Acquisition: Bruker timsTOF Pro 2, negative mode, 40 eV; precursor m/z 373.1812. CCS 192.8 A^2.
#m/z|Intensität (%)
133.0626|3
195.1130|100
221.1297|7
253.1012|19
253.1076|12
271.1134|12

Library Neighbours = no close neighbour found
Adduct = [M+HCOO]-
Neutral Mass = 328.1821
Candidate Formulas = C16H28N2O3S (+2.8 ppm), C12H27F2N4O2P (-3.0 ppm), C21H28OS (-9.4 ppm); 33 CHNOPSFCl formulas within 10 ppm
Formula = C16H28N2O3S
Precursor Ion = C17H29N2O5S-
Rdbe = 4
Smiles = C(=O)(NCCS(=O)C(C)(C)C)C1CCCN(C(=O)C2CC2)C1
